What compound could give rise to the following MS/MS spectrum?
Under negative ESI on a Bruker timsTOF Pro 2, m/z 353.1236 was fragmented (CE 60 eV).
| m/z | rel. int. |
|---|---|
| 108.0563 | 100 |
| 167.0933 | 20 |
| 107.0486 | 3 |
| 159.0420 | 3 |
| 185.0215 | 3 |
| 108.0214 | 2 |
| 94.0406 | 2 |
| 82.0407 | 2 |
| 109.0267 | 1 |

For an [M-H]- ion, the uncharged species has mass 353.1236 + 1.0073 = 354.1309 Da.
We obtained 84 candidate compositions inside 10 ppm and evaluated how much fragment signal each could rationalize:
C12H23ClN4O6 +0.7 ppm, 100%
C16H17F3N4O2 +1.5 ppm, 100%
C14H14N10O2 +2.1 ppm, 100%
Fragment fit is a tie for C16H17F3N4O2 and C14H14N10O2. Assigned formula C16H17F3N4O2 (+1.5 ppm, RDBE 9).
Diagnostic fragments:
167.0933 C7H11N4O-, loss of C9H5F3O
159.0420 C8H6F3-, loss of C8H10N4O2
108.0563 C5H6N3-, loss of C11H10F3NO2
The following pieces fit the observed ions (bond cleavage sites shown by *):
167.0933 *NCC1CCC(c2ncn[nH]2)O1
159.0420 *Cc1ccccc1C(F)(F)F
108.0563 *CCC(*)c1ncn[nH]1
ID: FC(F)(F)c1ccccc1CC(=O)NCC1CCC(c2ncn[nH]2)O1  FORMULA: C16H17F3N4O2
